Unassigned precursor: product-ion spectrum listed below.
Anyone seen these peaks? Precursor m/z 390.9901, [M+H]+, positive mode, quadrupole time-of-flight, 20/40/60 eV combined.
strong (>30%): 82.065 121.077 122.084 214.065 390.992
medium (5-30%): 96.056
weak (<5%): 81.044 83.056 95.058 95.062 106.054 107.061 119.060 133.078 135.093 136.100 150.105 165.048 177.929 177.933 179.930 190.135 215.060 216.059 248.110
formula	C12H15BrN4O2S2
smiles	Cc1nc(S(=O)(=O)NCC2CCc3nccn3C2)sc1Br
